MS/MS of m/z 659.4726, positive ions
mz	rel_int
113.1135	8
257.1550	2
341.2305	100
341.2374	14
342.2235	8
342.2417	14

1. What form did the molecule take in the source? [2M+Na]+
2. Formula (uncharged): C18H30N4O
3. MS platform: Bruker timsTOF Pro 2
4. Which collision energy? 60 eV
5. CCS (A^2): 281.5
